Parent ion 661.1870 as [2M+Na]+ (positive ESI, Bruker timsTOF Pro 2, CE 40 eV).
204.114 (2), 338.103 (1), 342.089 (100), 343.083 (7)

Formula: C15H17N3O3S
